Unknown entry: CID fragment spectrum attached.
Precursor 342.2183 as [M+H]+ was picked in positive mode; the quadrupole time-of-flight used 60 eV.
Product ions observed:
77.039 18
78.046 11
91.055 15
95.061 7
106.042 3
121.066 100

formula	C20H27N3O2
groups	amide; methoxy; benzene ring; pyrazole
smiles	c1nn(C)cc1CCC(=O)N(Cc1ccc(OC)cc1)C(C)C1CC1
